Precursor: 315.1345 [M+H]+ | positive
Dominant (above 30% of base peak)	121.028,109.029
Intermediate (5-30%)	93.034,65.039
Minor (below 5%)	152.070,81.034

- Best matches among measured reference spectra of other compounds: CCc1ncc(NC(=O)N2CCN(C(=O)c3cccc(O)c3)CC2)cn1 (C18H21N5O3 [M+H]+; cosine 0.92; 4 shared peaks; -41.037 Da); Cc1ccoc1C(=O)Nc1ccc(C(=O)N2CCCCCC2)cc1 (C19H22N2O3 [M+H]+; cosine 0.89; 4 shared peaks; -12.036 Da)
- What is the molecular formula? C17H18N2O4
- Which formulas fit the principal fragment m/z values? 121.028 C7H5O2+, 109.029 C6H5O2+, 93.034 C6H5O+, 81.034 C5H5O+, 65.039 C5H5+
- Output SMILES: Cc1ccoc1C(=O)N1CCN(C(=O)c2ccccc2O)CC1
- Instrument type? Bruker timsTOF Pro 2
- Which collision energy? 60 eV
- Collision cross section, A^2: 175.7
